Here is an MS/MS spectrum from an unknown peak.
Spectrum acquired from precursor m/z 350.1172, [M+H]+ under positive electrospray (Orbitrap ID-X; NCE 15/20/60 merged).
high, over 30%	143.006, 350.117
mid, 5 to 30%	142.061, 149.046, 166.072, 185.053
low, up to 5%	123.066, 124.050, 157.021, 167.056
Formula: C16H17ClFN5O
Smiles: CC(C)C(Nc1nc2c(cnn2C)c(=O)[nH]1)c1ccc(Cl)cc1F
